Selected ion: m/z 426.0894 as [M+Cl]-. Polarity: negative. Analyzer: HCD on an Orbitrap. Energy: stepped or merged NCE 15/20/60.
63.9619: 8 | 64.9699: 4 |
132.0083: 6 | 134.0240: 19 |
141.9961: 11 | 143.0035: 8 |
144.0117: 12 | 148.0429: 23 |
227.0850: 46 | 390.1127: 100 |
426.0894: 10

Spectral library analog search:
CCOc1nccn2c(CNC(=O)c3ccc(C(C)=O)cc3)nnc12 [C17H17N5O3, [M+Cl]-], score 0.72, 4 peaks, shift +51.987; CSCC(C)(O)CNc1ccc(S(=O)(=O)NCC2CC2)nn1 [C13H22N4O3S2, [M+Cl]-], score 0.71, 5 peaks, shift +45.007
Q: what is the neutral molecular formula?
C18H21N3O5S
Peak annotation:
390.1127 C18H20N3O5S-; 144.0117 C5H6NO2S-; 134.0240 C7H4NO2-
Ring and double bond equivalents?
10
Annotated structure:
c1(C(=O)Nc2ccc3c(c2)OCO3)cc(S(=O)(=O)N2CCCCC2)cn1C
